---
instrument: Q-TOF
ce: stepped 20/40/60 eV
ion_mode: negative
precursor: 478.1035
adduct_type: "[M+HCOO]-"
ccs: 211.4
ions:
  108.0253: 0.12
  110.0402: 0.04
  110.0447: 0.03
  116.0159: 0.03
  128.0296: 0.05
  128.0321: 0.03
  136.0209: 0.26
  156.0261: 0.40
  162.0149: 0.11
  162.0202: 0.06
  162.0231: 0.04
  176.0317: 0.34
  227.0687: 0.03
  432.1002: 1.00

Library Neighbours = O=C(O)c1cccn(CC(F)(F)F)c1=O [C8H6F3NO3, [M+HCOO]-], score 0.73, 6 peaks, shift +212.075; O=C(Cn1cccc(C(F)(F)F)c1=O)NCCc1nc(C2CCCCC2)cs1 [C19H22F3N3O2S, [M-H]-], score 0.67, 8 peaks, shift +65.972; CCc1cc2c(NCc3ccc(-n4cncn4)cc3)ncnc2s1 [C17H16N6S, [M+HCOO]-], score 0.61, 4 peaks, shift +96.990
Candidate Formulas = C20H20ClN3O6 (+2.8 ppm), C21H18F3N3O2S (-4.4 ppm), C10H21ClF5N7O2S (-7.7 ppm), C18H26Cl2N3O3P (-8.3 ppm), C17H19F3N3O5P (+8.9 ppm); 253 CHNOPSFCl formulas within 10 ppm
Formula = C21H18F3N3O2S
Fragments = 432.1002 C21H17F3N3O2S-, 156.0261 C7H4F2NO-, 136.0209 C7H3FNO-
Groups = amide, benzene ring, pyridine, thiazole, trifluoromethyl
Smiles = O=C(Cn1cccc(C(F)(F)F)c1=O)NC1CCCc2nc(-c3ccccc3)sc21
